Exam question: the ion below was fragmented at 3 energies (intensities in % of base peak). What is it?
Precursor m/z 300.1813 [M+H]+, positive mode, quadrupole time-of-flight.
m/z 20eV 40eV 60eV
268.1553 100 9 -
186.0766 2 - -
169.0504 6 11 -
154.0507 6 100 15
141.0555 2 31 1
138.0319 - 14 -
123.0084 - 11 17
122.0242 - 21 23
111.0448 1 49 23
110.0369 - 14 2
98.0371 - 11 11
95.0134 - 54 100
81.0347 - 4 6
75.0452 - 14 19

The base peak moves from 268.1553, C14H22NO4+, at the lowest energy to 95.0134, C5H3O2+, at the highest.
Label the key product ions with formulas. 268.1553 C14H22NO4+; 169.0504 C8H9O4+; 154.0507 C7H8NO3+; 141.0555 C7H9O3+; 123.0084 C6H3O3+; 122.0242 C6H4NO2+; 111.0448 C6H7O2+; 110.0369 C6H6O2+
Elemental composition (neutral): C15H25NO5
Annotated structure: COC(OC)c1ccc(C(=O)NC(CO)CC(C)(C)C)o1
Which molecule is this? 5-(dimethoxymethyl)-N-(1-hydroxy-4,4-dimethylpentan-2-yl)furan-2-carboxamide
